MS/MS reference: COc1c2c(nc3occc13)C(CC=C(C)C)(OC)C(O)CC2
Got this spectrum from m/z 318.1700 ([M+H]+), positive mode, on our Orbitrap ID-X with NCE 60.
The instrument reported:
41.039,5.9%
69.070,19.9%
173.047,4.9%
174.055,6.8%
176.071,24.1%
185.047,9.3%
186.055,8.2%
187.063,5.6%
188.071,28.2%
189.079,6.6%
190.086,13.3%
200.071,22.1%
202.050,46.6%
202.086,11.9%
218.081,100.0%
230.081,4.1%
